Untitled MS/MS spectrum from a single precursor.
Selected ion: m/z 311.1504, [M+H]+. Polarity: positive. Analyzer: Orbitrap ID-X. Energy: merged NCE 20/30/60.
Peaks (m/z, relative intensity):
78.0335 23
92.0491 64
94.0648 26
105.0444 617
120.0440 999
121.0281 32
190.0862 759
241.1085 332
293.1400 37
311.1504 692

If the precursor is [M+H]+, then M = 311.1504 - 1.0073 = 310.1431 Da.
The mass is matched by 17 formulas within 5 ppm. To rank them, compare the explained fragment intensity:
C17H18N4O2 +0.5 ppm, 100%
C14H19FN4O3 -3.2 ppm, 88%
C15H23N2O3P -4.9 ppm, 88%
C12H19ClN8 +3.2 ppm, 64%
C10H18N10S -1.7 ppm, 52%
The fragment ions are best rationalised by C17H18N4O2 (delta +0.5 ppm, RDBE 11).
Fragment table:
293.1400 C17H17N4O+, loss of water (H2O)
241.1085 C13H13N4O+, loss of C4H6O
190.0862 C11H12NO2+, loss of C6H7N3
120.0440 C7H6NO+, loss of C10H13N3O
105.0444 C6H5N2+, loss of C11H14N2O2
92.0491 C6H6N+, loss of C11H13N3O2
Q: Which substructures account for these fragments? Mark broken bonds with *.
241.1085 *Nc1ccc(C(=O)NN=Cc2cccnc2)cc1
190.0862 *C(=O)c1ccc(NC(=O)CCC)cc1
105.0444 *N=Cc1cccnc1
92.0491 *Nc1ccc(*)cc1
Answer: C17H18N4O2, c1(NC(=O)CCC)ccc(C(=O)NN=Cc2cccnc2)cc1
